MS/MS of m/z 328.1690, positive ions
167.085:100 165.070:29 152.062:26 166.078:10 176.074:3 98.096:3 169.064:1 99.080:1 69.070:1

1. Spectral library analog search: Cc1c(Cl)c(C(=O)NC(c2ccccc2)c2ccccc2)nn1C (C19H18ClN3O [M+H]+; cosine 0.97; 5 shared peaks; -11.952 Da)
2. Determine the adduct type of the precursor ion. [M+H]+
3. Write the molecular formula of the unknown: C23H21NO
4. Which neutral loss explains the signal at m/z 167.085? C10H11NO
5. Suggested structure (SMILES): c1(C(NC(=O)C2CC2c2ccccc2)c2ccccc2)ccccc1
6. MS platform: Orbitrap ID-X
7. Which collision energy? NCE 60%
